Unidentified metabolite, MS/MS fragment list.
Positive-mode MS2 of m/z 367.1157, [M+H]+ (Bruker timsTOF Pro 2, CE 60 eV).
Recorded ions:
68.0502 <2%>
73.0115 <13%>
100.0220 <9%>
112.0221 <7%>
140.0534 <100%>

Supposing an [M+H]+ ion, M works out to 367.1157 - 1.0073 = 366.1084 Da.
With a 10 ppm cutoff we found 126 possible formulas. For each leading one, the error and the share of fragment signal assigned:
C14H23FN2O4S2 +0.3 ppm, 100%
C12H17F3N6O2S -0.4 ppm, 100%
C17H20ClFN4S +0.8 ppm, 100%
C15H16F2N6OS +2.7 ppm, 100%
C17H22N2O3S2 +3.4 ppm, 100%
Fragment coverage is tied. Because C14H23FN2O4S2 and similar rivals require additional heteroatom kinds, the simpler C17H22N2O3S2 is chosen (+3.4 ppm; RDBE 8).
Identify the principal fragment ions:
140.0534 C7H10NS+, loss of C10H13NO3S
112.0221 C5H6NS+, loss of C12H17NO3S
100.0220 C4H6NS+, loss of C13H17NO3S
Each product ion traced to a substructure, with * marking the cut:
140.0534 *C(C)(C)c1nc(C)cs1
100.0220 *c1nc(C)cs1
Final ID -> Cc1csc(C(C)(C)NS(=O)(=O)c2cccc3c2OC(C)(C)C3)n1 | C17H22N2O3S2
